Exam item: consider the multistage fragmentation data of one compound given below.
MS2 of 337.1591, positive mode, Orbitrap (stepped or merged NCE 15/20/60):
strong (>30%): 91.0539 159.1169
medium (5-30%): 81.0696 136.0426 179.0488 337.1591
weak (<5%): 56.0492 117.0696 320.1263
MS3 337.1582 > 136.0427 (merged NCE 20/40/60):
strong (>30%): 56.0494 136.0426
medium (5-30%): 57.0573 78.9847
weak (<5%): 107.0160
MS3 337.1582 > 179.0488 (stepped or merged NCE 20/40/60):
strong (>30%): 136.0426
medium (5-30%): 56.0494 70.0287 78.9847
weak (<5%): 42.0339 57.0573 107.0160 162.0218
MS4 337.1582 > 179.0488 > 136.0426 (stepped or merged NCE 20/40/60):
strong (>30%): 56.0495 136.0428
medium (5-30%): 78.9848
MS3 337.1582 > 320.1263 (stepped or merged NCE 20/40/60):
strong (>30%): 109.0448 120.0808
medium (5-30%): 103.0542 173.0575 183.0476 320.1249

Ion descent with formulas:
C17H25N2O3S+ -(C13H15NO)-> C4H10NO2S+
C17H25N2O3S+ -(C12H14)-> C5H11N2O3S+ -(CHNO)-> C4H10NO2S+
Question: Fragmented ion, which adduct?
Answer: [M+H]+
Question: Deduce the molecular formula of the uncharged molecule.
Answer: C17H24N2O3S
Question: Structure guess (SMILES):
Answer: O=C(NC(c1ccccc1)C1CCCC1)N1CCS(=O)(=O)CC1
